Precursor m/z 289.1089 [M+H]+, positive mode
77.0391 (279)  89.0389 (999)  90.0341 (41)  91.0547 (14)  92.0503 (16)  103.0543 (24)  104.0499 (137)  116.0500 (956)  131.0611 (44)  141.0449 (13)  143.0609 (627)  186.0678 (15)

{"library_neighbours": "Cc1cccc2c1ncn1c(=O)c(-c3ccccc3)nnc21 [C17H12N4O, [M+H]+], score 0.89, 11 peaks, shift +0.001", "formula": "C17H12N4O", "fragments": "77.0391 C6H5+", "diagnostic_ions": "77.0391 = phenyl", "smiles": "Cc1ccc2ncn3nc(-c4ccccc4)c(=O)nc3c2c1", "instrument": "Bruker timsTOF Pro 2", "collision_energy": "60 eV", "ccs": "163.6"}
